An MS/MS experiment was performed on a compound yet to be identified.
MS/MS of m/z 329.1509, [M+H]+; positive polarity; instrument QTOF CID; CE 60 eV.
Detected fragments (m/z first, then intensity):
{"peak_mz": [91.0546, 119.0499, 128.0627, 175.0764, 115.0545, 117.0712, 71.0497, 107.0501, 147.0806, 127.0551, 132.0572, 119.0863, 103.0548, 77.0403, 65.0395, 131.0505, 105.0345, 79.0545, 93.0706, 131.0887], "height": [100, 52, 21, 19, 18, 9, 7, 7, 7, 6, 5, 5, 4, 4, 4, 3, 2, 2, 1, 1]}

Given [M+H]+, one obtains M = 329.1509 - 1.0073 = 328.1436 Da.
Taking C18H20N2O4 from the 50 candidates at 10 ppm (+4.0 ppm error, RDBE 10).
Annotated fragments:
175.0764 C11H11O2+, loss of C7H10N2O2
147.0806 C10H11O+, loss of C8H10N2O3
128.0627 C10H8+, loss of C8H13N2O4
119.0499 C8H7O+, loss of C10H14N2O3
117.0712 C9H9+, loss of C9H12N2O4
115.0545 C9H7+, loss of C9H14N2O4
107.0501 C7H7O+, loss of C11H14N2O3
91.0546 C7H7+, loss of C11H14N2O4; benzyl/tropylium
71.0497 C4H7O+, loss of C14H14N2O3
Which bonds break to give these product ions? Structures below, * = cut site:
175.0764 *C(=O)c1cccc(C2CCOC2)c1
147.0806 *c1cccc(C2CCOC2)c1
107.0501 *C(=O)c1cccc(*)c1
71.0497 *C1CCOC1
Annotation: C1CC1N(C(=O)c1cccc(C2CCOC2)c1)C1CC(=O)NC1=O, C18H20N2O4
